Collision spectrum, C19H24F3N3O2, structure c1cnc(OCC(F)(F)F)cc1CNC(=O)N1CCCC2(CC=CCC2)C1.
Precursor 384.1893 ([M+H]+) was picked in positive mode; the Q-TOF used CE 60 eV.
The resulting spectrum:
#m/z|I
63.0232|4.5
77.0393|6.2
79.0543|7.7
80.0498|4.7
81.0699|6.2
90.0345|20.2
91.0549|7.3
93.0705|12.5
94.0529|4.5
105.0455|18.5
107.0866|5.0
122.0476|4.4
133.0405|100.0
150.0433|22.5
152.1441|6.1
171.0498|24.7
185.0523|6.6
205.0582|9.3
213.0477|49.5
233.0538|94.7
Collision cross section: 191.8
